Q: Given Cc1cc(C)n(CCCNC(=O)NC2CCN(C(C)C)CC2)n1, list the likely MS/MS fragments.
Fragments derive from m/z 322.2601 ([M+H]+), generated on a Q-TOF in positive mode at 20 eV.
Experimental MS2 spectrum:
137.1081 60
141.0665 22
143.1547 57
154.1343 409
169.1340 999
180.1136 219
212.1037 53
322.2601 309
CCS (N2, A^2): 179.8
